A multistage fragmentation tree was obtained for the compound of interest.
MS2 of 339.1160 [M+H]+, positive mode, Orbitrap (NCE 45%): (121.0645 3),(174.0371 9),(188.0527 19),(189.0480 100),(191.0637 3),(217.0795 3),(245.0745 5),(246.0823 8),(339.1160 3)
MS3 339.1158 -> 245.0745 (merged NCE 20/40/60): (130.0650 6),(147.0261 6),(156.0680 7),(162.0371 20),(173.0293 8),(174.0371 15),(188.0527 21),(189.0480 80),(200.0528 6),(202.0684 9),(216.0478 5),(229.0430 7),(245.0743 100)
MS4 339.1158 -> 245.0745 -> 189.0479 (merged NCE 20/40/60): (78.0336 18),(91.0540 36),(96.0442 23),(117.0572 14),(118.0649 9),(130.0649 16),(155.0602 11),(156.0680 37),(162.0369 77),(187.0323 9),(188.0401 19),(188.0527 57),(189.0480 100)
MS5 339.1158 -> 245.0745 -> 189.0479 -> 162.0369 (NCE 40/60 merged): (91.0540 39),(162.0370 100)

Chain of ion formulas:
C19H19N2O2S+ -(C6H6O)-> C13H13N2OS+ -(C3H4O)-> C10H9N2S+ -(CHN)-> C9H8NS+
1. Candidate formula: C19H18N2O2S
2. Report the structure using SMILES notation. CC(Oc1ccccc1)C(=O)NCc1cncc(-c2cccs2)c1
